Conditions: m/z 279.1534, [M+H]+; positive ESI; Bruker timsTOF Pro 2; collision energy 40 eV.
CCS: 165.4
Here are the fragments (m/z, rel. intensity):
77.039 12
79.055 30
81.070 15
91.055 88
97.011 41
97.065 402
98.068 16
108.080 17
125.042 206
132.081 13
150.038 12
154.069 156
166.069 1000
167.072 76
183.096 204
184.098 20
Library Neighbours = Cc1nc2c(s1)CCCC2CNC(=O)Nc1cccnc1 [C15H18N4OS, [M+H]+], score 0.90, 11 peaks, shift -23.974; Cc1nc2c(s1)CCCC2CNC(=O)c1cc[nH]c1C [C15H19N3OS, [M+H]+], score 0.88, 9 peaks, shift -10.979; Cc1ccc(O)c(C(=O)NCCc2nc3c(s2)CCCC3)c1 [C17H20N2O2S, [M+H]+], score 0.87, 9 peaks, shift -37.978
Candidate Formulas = C10H17F3N6 (-2.0 ppm), C15H22N2OS (+3.0 ppm), C12H20F2N2O3 (+6.9 ppm), C7H19ClN10 (-7.7 ppm); 18 CHNOPSFCl formulas within 10 ppm
Formula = C15H22N2OS
Fragments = 166.069 C9H12NS+, 125.042 C7H9S+, 97.065 C6H9O+
Groups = amide, thiazole
Smiles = Cc1nc2c(s1)CCCC2CNC(=O)C1CC1(C)C
